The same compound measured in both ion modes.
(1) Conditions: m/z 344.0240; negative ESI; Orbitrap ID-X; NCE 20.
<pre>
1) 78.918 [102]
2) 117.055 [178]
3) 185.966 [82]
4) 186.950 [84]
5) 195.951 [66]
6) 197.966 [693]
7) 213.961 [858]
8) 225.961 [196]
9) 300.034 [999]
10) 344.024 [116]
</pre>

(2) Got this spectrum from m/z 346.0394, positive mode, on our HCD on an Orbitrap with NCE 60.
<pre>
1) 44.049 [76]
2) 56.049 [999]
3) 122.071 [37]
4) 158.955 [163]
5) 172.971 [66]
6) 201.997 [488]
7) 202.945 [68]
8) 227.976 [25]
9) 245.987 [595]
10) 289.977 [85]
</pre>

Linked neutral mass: 345.0313 from 344.0240 as [M-H]-; 345.0321 from 346.0394 as [M+H]+
{"formula": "C12H16BrN3O4", "fragments": "from the [M+H]+ precursor, 289.977 C8H9BrN3O4+, 245.987 C7H9BrN3O2+, 201.997 C6H9BrN3+, 158.955 C4H4BrN2+, 56.049 C3H6N+", "smiles": "CC(C)(C)OC(=O)N1CCn2c(nc(Br)c2C(=O)O)C1"}
